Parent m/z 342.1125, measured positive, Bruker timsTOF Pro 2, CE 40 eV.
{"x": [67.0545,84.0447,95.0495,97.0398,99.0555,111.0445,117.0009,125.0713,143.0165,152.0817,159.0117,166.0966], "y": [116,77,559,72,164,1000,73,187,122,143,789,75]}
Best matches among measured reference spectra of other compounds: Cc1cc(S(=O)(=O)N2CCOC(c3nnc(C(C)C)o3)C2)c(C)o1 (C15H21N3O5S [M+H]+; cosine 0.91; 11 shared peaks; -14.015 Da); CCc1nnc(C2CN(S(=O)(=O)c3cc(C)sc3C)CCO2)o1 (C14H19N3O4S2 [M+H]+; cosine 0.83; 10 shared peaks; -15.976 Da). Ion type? [M+H]+. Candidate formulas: C15H15N7OS (-1.9 ppm), C14H19N3O5S (+2.0 ppm), C11H17F6NO4 (-2.8 ppm); 76 CHNOPSFCl formulas within 10 ppm. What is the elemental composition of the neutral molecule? C14H19N3O5S. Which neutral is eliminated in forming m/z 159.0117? C8H13N3O2. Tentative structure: CCc1nnc(C2CN(S(=O)(=O)c3cc(C)oc3C)CCO2)o1.
